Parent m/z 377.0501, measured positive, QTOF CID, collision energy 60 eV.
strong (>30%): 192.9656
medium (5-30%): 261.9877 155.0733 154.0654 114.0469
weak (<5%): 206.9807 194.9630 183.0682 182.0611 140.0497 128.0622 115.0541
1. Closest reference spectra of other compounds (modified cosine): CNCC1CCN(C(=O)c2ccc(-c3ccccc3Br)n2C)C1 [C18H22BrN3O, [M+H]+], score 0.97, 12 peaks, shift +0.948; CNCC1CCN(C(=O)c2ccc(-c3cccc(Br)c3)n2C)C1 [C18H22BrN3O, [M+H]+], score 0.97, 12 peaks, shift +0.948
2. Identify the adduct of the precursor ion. [M+H]+
3. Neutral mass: 376.0423
4. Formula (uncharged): C17H17BrN2O3
5. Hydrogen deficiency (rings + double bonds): 10
6. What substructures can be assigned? carboxylic acid; amide; benzene ring; pyrrolidine; aryl bromide
7. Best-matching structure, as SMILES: Cn1c(C(=O)N2CCC(C(=O)O)C2)ccc1-c1cccc(Br)c1
